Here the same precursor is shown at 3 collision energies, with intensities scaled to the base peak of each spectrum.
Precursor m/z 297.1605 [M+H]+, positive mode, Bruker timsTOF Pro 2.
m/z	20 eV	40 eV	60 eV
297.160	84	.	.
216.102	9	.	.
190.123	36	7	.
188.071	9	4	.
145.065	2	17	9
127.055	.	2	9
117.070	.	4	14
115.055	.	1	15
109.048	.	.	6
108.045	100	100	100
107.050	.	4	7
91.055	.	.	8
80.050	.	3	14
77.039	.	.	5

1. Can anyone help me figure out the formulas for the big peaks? 190.123 C12H16NO+, 145.065 C10H9O+, 117.070 C9H9+, 115.055 C9H7+, 108.045 C6H6NO+, 80.050 C5H6N+
2. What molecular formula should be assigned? C18H20N2O2
3. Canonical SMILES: Cc1[nH]ccc1C(=O)N1CCC2(CCc3ccccc3O2)C1
4. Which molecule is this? 1'-(2-methyl-1H-pyrrole-3-carbonyl)-3,4-dihydrospiro[1-benzopyran-2,3'-pyrrolidine]
